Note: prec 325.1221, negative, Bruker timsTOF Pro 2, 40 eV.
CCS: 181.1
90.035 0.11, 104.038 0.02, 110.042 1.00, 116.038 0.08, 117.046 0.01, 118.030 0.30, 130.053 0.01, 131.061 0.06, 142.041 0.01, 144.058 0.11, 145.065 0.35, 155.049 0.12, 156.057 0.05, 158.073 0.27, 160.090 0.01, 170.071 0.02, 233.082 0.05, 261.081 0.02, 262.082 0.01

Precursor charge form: [M-H]-
State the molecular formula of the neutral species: C16H15FN6O
Number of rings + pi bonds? 12
What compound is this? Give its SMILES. n1nnn(-c2cccc(NCC(=O)Nc3ccccc3F)c2)c1C
